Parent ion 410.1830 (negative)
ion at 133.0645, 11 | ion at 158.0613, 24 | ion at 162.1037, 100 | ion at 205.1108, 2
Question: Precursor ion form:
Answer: [M+HCOO]-
Question: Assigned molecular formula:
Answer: C20H23N5O2
Question: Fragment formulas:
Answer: 162.1037 C9H12N3-; 158.0613 C10H8NO-; 133.0645 C9H9O-
Question: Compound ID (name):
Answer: 3-(5-oxo-1-phenylpyrrolidin-3-yl)-1-[6-(pyrrolidin-1-yl)pyridin-3-yl]urea
Question: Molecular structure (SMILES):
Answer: O=C(Nc1ccc(N2CCCC2)nc1)NC1CC(=O)N(c2ccccc2)C1
Question: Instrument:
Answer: Bruker timsTOF Pro 2
Question: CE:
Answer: 40 eV
Question: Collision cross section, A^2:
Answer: 212.9
